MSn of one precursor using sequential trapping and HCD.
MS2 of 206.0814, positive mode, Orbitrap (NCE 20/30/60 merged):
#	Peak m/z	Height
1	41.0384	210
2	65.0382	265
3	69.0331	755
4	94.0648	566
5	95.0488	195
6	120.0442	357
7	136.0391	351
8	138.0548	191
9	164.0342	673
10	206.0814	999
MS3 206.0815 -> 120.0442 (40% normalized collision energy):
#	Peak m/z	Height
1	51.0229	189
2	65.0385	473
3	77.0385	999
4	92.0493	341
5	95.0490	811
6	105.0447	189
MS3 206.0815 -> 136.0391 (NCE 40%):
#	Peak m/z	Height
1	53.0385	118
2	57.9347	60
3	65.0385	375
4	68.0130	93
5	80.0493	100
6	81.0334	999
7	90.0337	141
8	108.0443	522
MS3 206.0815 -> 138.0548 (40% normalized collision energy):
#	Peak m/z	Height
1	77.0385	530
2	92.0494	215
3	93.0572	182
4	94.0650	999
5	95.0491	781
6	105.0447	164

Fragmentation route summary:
C11H12NO3+ -(C4H6O2)-> C7H6NO+
C11H12NO3+ -(C4H6O)-> C7H6NO2+
C11H12NO3+ -(C4H4O)-> C7H8NO2+
Question: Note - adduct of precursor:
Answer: [M+H]+
Question: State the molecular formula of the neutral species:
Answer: C11H11NO3
Question: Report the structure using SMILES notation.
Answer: O=C(O)c1ccc(NC(=O)C2CC2)cc1
